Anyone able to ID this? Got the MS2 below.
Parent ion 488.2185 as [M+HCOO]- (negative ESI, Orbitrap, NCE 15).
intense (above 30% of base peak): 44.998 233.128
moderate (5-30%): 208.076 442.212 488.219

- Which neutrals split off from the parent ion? CH2O2 (formic acid from the adduct) to 442.212
- Proposed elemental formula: C27H29N3O3
- Ring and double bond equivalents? 15
- Contained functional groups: lactam, urea, benzene ring
- Which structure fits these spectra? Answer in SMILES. CCOc1ccc(N2CC(CNC(=O)NC(c3ccccc3)c3ccccc3)CC2=O)cc1
